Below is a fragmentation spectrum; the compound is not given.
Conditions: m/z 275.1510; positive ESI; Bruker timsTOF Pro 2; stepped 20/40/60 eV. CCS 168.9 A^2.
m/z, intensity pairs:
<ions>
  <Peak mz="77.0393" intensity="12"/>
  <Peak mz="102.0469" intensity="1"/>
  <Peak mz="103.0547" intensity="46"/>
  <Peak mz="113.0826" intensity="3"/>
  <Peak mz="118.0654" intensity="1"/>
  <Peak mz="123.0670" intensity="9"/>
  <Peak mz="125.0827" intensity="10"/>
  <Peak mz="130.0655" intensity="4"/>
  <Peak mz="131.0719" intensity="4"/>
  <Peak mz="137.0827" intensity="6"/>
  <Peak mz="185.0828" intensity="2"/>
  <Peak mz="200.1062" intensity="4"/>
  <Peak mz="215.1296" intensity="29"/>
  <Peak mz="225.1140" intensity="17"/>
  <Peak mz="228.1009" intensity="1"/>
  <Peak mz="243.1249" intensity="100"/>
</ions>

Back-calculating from [M+H]+, 275.1510 - 1.0073 yields a neutral mass of 274.1437 Da.
13 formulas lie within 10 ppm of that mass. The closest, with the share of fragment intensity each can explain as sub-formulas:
C6H20ClFN8O +1.7 ppm, 40%
C14H18N4O2 +2.7 ppm, 87%
C14H26OS2 +4.4 ppm, 40%
C9H19ClN8 +5.8 ppm, 12%
C9H18F4N4O +7.5 ppm, 15%
Alternative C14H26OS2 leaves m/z 215.1296 unexplained; C14H18N4O2 annotates it as C12H15N4+.
Preferred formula C14H18N4O2 -- +2.7 ppm, RDBE 8, strongest fragment support.
Key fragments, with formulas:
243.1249 C13H15N4O+, loss of methanol (CH4O)
225.1140 C13H13N4+, loss of CH6O2
215.1296 C12H15N4+, loss of C2H4O2
103.0547 C8H7+, loss of C6H12N4O2
77.0393 C6H5+, loss of C8H14N4O2; phenyl
Pretty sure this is N-(1,5-dimethyl-1H-1,2,4-triazol-3-yl)-2-methoxy-2-phenylpropanamide, C14H18N4O2, SMILES COC(C)(C(=O)Nc1nc(C)n(C)n1)c1ccccc1.
